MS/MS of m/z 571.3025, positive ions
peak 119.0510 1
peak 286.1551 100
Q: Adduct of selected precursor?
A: [2M+H]+
Q: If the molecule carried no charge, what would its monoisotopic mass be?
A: 285.1477
Q: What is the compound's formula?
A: C16H19N3O2
Q: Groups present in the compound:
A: amide; benzene ring; pyrimidine
Q: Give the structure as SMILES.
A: Cc1ncn(Cc2cccc(C(=O)N(C)C)c2)c(=O)c1C
Q: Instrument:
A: Bruker timsTOF Pro 2
Q: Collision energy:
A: 20 eV
Q: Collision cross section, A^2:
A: 232.4
